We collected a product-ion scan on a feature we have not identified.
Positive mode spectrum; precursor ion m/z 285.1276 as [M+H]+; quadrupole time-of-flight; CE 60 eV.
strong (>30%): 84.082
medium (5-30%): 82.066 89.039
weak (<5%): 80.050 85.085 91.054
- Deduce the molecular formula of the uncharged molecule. C13H20N2O3S
- SMILES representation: COCc1cccc(S(=O)(=O)NC2CCCNC2)c1
